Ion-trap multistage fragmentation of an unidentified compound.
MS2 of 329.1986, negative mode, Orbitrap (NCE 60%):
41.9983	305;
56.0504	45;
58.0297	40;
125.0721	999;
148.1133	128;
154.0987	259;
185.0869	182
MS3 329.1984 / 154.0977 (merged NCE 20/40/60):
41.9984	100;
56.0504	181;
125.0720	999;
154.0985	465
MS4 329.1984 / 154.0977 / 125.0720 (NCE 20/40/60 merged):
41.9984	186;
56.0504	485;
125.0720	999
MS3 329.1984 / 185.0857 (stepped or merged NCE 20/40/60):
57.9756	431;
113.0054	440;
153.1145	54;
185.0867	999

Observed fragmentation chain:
C18H25N4O2-, minus C11H13NO gives C7H12N3O-, minus CH3N gives C6H9N2O-
C18H25N4O2-, minus C6H14N3O gives C12H11NO-
Q: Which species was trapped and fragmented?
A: [M-H]-
Q: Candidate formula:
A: C18H26N4O2
Q: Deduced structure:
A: CC(C)(C)c1ccc(NC(=O)N2CC(N3CCNC(=O)C3)C2)cc1
Q: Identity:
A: N-(4-Tert-butylphenyl)-3-(3-oxopiperazin-1-yl)azetidine-1-carboxamide
